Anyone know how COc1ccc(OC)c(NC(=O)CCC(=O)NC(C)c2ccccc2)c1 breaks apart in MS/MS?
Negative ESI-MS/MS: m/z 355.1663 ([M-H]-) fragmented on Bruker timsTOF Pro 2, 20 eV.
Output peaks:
• 122.024   21 C6H4NO2-
• 137.049   391 C7H7NO2-
• 152.071   437 C8H10NO2-
• 202.087   1000 C12H12NO2-
Collision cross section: 186.2
